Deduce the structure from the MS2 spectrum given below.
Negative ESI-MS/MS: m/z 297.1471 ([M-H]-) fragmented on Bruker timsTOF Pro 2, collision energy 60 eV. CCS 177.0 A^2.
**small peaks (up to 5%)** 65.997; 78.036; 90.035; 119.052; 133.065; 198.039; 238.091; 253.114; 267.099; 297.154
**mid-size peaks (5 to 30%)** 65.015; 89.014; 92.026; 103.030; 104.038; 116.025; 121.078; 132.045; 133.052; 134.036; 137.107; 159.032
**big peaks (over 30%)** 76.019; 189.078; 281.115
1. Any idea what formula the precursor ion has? C15H17N6O-
2. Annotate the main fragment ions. 281.115 C14H13N6O-, 159.032 C7H3N4O-, 133.052 C6H5N4-, 121.078 C7H9N2-, 116.025 C6H2N3-, 103.030 C6H3N2-, 92.026 C4H2N3-, 89.014 C5HN2-
3. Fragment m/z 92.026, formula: C4H2N3-
4. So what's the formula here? C15H18N6O
5. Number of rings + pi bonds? 10
6. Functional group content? amide; pyrazole; pyrimidine
7. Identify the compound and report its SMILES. Cn1nc(C(C)(C)C)cc1C(=O)Nc1ccnc2ccnn12
8. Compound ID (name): 3-tert-butyl-1-methyl-N-{pyrazolo[1,5-a]pyrimidin-7-yl}-1H-pyrazole-5-carboxamide
